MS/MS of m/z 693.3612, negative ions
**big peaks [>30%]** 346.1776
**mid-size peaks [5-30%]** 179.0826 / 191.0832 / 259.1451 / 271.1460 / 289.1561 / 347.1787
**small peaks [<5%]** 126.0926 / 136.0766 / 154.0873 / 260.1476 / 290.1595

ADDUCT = [2M-H]-
NEUTRAL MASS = 347.1845
FORMULA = C18H25N3O4
SMILES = O=C(c1cc(O)nc(C(C)C)c1)N1CC2COCCC2(C(=O)NC)C1
INSTRUMENT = Bruker timsTOF Pro 2
COLLISION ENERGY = 60 eV
CCS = 258.9
